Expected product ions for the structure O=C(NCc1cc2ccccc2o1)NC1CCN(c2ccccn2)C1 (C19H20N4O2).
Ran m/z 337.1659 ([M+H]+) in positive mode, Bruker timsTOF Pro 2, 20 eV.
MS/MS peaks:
strong (>30%): 337.166 190.098 164.119
medium (5-30%): 131.050
weak (<5%): 147.093
Collision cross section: 173.5
